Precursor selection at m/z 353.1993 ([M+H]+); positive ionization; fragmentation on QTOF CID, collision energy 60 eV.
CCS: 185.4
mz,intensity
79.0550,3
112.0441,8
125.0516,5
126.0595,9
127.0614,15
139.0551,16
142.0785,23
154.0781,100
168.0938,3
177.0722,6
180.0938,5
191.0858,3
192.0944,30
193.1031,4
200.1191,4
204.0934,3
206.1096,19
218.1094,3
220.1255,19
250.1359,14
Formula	C17H25FN4O3
Smiles	CCc1ncnc(N2CC3COCCC3(C(=O)NCCCO)C2)c1F
